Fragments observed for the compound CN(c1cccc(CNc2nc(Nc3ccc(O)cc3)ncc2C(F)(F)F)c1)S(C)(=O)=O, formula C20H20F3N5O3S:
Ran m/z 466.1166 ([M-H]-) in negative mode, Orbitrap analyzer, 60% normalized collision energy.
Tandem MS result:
63.962=6 O2S-|78.985=14 CH3O2S-|93.996=10 CH4NO2S-|120.081=18 C8H10N-|132.032=19|133.040=44|160.087=5 C9H10N3-|180.026=8|221.082=15|231.149=8|298.084=5|299.094=7 C18H11N4O-|313.097=5|326.104=100|327.112=33|328.119=10|340.120=5|346.110=44|347.118=9|348.125=6 C19H15FN5O-
